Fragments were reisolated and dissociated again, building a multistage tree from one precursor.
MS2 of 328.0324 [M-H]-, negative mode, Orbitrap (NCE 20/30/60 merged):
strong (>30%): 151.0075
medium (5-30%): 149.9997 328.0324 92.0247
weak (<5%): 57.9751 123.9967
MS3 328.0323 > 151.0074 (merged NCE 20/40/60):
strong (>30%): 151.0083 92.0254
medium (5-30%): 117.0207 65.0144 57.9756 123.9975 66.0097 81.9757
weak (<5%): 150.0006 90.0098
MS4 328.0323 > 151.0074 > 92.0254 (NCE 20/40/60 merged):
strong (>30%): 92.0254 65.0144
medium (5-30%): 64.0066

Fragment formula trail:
C14H10N5OS2- -(C9H7NOS)-> C5H3N4S- -(CHNS)-> C4H2N3-
formula	C14H11N5OS2
smiles	Cc1oc(-c2cccs2)nc1CSc1ncnc2nc[nH]c12
